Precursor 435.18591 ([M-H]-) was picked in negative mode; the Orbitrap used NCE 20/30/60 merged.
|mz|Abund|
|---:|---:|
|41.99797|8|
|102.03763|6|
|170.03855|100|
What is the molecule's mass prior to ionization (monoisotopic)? 436.1933
Candidate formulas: C24H28N4O2S (-0.3 ppm), C24H25F5N2 (-1.4 ppm), C17H34F2O8S (-2.4 ppm); 85 CHNOPSFCl formulas within 5 ppm
Based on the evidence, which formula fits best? C24H28N4O2S
What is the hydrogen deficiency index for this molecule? 13
Please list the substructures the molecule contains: amide, thioether, benzene ring
Please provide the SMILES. CC(C)c1ccc(C(=O)NC(Cc2ccccc2)c2nnc(N3CCSCC3)o2)cc1
